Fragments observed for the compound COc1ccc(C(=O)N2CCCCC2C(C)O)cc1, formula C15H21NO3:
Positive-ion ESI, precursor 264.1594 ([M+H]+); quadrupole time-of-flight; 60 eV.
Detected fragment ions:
77.039|100; 79.055|5; 92.026|67; 107.050|22; 135.045|35
CCS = 159.1
